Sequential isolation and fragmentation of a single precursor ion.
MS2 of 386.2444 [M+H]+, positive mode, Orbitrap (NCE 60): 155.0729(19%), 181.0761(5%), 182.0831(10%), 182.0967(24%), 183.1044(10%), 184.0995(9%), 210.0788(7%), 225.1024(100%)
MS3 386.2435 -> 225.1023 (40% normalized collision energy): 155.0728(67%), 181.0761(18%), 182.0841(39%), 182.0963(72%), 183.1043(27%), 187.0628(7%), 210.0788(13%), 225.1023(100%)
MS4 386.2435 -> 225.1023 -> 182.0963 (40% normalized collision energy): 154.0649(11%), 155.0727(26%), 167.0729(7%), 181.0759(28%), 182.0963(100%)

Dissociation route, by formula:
C22H32N3O3+ -(C8H19NO2)-> C14H13N2O+ -(CHNO)-> C13H12N+
- Determine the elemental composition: C22H31N3O3
- Which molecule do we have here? 3-(1,4-dihydroxy-5,5-dimethylhexan-2-yl)-1-{1-[4-(pyridin-4-yl)phenyl]ethyl}urea
- Identify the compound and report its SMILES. CC(NC(=O)NC(CO)CC(O)C(C)(C)C)c1ccc(-c2ccncc2)cc1
